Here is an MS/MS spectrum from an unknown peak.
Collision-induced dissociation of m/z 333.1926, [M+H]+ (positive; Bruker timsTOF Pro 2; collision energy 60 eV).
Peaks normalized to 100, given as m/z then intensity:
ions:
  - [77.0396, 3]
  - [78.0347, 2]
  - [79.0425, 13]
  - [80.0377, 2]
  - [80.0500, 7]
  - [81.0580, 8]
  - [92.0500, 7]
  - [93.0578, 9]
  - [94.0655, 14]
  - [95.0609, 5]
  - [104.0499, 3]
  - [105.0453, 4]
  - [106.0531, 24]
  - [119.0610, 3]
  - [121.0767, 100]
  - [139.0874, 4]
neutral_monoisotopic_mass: 332.1848. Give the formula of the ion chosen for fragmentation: C17H25N4O3+. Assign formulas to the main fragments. 121.0767 C7H9N2+, 106.0531 C6H6N2+, 94.0655 C6H8N+, 93.0578 C6H7N+, 92.0500 C6H6N+, 81.0580 C5H7N+, 80.0500 C5H6N+, 79.0425 C5H5N+. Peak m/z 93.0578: C6H7N+. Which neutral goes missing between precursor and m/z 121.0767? C10H16N2O3. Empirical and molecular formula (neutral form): C17H24N4O3. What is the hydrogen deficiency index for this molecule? 8. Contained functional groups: amide, aniline nitrogen, pyridine, pyrrolidine. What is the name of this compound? (3aR,7aR)-2-[4-(dimethylamino)pyridine-2-carbonyl]-N-methyl-octahydropyrano[3,4-c]pyrrole-7a-carboxamide. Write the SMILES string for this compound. CNC(=O)C12CCOCC1CN(C(=O)c1cc(N(C)C)ccn1)C2.
